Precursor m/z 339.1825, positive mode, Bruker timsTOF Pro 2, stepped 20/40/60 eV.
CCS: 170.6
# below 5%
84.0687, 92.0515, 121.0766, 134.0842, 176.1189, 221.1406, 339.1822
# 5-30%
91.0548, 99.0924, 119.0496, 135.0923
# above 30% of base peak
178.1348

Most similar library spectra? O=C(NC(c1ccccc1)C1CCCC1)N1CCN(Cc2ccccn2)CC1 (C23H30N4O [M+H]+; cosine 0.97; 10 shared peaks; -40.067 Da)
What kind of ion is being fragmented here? [M+H]+
What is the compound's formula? C19H22N4O2
What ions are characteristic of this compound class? 91.0548 = benzyl/tropylium
Structural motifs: tertiary amine, urea, benzene ring, pyridine, piperazine
What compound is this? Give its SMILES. O=C(NC1COc2ccccc21)N1CCN(Cc2ccccn2)CC1
